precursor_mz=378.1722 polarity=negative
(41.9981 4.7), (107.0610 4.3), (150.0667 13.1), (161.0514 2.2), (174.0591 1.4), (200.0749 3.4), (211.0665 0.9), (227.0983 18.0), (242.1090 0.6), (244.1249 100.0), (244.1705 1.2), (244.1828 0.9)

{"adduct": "[M-H]-", "candidate_formulas": "C17H31Cl2N3O2 (+0.4 ppm), C10H24F3N7O5 (+1.0 ppm), C21H22FN5O (-3.6 ppm); 33 CHNOPSFCl formulas within 5 ppm", "formula": "C21H22FN5O", "diagnostic_ions": "41.9981 = cyanate", "name": "1-{2-[4-(3-fluorophenyl)-1H-imidazol-2-yl]piperidin-1-yl}-3-(pyrimidin-5-yl)propan-1-one", "smiles": "O=C(CCc1cncnc1)N1CCCCC1c1ncc(-c2cccc(F)c2)[nH]1", "instrument": "Orbitrap ID-X", "collision_energy": "NCE 45"}
